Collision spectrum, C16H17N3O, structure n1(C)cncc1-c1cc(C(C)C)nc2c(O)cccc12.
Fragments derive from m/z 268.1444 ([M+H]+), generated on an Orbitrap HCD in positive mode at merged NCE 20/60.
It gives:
{225.0901, 34}[C13H11N3O+] {226.0977, 61}[C13H12N3O+] {238.0975, 245}[C14H12N3O+] {252.1131, 371}[C15H14N3O+] {253.1210, 69}[C15H15N3O+] {268.1444, 1000}[C16H18N3O+]
